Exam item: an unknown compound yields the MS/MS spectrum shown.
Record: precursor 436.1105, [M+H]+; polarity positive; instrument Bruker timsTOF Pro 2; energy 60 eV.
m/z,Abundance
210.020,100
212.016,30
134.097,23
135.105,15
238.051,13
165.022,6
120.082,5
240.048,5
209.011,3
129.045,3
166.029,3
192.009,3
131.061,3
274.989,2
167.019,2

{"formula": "C20H22ClN3O4S", "smiles": "CCOC(=O)c1c(Cl)c2ncc(S(=O)(=O)N(C)c3cc(C)cc(C)c3)cc2n1C", "name": "ethyl 3-chloro-6-[(3,5-dimethylphenyl)(methyl)sulfamoyl]-1-methyl-1H-pyrrolo[3,2-b]pyridine-2-carboxylate"}
